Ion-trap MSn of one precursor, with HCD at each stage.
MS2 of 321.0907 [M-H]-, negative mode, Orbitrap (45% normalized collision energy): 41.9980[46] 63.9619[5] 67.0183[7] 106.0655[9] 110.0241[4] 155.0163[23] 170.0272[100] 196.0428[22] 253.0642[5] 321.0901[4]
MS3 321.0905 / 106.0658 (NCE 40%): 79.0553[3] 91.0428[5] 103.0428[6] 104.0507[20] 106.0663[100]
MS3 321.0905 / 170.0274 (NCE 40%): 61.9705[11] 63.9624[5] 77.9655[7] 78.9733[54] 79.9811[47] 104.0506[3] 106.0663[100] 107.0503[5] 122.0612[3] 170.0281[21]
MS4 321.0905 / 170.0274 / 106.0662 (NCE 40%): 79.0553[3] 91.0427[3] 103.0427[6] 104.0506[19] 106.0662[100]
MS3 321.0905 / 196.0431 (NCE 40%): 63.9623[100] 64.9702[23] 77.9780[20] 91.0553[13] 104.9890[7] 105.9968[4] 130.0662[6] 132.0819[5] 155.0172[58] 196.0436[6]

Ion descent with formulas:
C15H17N2O4S-, minus C8H9NO4S gives C7H8N-
C15H17N2O4S-, minus C8H9NO2 gives C7H8NO2S-, minus O2S gives C7H8N-
C15H17N2O4S-, minus C6H7NO2 gives C9H10NO2S-
Which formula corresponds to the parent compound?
C15H18N2O4S
Write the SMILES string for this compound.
Cc1ccc(S(=O)(=O)NCCCNC(=O)c2ccco2)cc1
